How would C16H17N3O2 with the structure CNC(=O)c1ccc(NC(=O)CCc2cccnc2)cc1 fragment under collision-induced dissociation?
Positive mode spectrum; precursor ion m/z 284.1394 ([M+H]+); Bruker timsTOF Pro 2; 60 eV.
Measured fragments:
Strong, over 30%: 92.050 [C6H6N+],106.066 [C7H8N+],120.045 [C7H6NO+]. Medium, 5 to 30%: 65.039,77.039 [C6H5+],78.034 [C5H4N+],79.042 [C5H5N+],94.065 [C6H8N+],118.053 [C7H6N2+],134.060 [C8H8NO+].
Collision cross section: 161.2
